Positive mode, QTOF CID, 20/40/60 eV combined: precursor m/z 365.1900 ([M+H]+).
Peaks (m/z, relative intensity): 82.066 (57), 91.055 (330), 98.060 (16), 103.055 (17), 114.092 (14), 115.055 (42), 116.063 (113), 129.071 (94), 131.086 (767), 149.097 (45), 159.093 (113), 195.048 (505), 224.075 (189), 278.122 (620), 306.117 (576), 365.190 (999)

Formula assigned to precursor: C19H29N2O3S+. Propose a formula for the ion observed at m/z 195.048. C10H11O2S+. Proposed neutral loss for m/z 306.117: C3H9N. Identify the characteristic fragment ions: 91.055 = benzyl/tropylium. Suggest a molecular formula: C19H28N2O3S. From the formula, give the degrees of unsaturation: 7. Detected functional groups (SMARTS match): amide; sulfonamide; benzene ring; piperidine. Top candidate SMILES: CCCNC(=O)C1CCN(S(=O)(=O)c2ccc3c(c2)CCCC3)CC1. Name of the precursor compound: N-propyl-1-(5,6,7,8-tetrahydronaphthalene-2-sulfonyl)piperidine-4-carboxamide.
